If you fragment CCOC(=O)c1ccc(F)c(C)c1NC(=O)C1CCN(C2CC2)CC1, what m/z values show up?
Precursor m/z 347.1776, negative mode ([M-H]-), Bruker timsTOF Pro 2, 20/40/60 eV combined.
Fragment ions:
160.057 3 C10H7FN-; 201.082 2; 245.074 22; 245.109 4; 273.104 4 C15H14FN2O2-; 301.136 100 C17H18FN2O2-; 347.180 51 C19H24FN2O3-
Ion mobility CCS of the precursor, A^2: 186.2
